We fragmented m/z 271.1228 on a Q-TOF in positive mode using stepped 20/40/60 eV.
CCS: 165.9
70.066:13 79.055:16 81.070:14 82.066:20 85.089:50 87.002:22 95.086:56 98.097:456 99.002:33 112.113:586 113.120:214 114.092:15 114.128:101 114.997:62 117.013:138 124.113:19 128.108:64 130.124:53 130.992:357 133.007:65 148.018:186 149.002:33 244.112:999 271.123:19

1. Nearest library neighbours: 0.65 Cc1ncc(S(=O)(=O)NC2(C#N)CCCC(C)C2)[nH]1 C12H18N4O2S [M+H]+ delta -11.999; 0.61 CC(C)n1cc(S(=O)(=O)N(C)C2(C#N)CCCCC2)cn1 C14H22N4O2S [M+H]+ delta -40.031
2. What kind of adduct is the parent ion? [M+H]+
3. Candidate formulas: C11H15F5N2 (-0.1 ppm), C11H18N4O2S (+1.8 ppm), C10H20ClFN2O3 (+3.2 ppm), C16H15FN2O (-4.9 ppm), C13H16F2N2O2 (-9.1 ppm); 21 CHNOPSFCl formulas within 10 ppm
4. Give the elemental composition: C11H18N4O2S
5. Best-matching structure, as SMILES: CCCC(C#N)(CCC)NS(=O)(=O)c1c[nH]cn1
